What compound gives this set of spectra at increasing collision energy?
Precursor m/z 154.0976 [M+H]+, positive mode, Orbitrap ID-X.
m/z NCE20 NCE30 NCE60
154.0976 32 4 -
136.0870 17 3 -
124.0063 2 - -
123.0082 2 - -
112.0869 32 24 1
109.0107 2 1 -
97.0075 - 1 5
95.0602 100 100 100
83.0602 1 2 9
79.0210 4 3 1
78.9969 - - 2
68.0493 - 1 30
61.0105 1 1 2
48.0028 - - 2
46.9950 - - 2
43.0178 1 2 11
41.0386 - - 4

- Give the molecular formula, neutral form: C7H11N3O
- Translate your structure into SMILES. CC(=O)NCCc1cnc[nH]1
- What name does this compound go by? N-Acetylhistamine
